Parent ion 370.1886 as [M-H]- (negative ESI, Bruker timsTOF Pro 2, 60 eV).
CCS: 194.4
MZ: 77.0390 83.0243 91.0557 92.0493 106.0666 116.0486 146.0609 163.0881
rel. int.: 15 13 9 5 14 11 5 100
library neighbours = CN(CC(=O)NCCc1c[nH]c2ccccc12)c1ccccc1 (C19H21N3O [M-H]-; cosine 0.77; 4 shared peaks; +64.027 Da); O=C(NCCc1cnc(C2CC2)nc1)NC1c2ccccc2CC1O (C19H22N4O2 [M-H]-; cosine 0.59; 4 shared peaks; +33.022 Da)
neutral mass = 371.1957
formula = C19H25N5O3
precursor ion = C19H24N5O3-
fragments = 163.0881 C9H11N2O-, 106.0666 C7H8N-, 77.0390 C6H5-
smiles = Cn1nccc1C1CC(NC(=O)NCC(=O)NCc2ccccc2)CCO1
